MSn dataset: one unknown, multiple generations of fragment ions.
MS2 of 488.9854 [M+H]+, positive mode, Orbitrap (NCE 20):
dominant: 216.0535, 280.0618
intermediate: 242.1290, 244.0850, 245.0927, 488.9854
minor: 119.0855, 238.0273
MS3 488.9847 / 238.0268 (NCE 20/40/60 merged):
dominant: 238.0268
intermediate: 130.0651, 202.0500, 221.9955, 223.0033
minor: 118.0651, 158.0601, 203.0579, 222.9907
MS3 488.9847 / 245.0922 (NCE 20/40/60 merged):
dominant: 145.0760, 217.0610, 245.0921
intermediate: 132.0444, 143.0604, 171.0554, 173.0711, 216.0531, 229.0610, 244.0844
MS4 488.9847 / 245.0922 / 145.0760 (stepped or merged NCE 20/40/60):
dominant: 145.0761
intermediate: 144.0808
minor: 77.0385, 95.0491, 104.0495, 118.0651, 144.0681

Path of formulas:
C19H16Cl3N2O5S+, minus C8H7Cl2NO2S gives C11H9ClNO3+
C19H16Cl3N2O5S+, minus C6H3Cl3O2S gives C13H13N2O3+
What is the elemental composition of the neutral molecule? C19H15Cl3N2O5S. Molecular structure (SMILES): c1(S(=O)(=O)N2CCN(c3ccc4oc(C(=O)O)cc4c3Cl)CC2)c(Cl)cccc1Cl. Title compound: Vonafexor.
